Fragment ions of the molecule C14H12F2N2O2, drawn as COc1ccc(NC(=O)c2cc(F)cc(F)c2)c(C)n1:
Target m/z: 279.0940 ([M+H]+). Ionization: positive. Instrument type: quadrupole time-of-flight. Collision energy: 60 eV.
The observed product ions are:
mz=113.0202, y=100, id=C6H3F2+
mz=141.0181, y=46
mz=123.0558, y=12, id=C6H7N2O+
mz=95.0611, y=8
mz=96.0450, y=8
mz=131.0312, y=3
mz=140.0313, y=3, id=C7H4F2N+
mz=151.0359, y=2
Collision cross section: 164.0
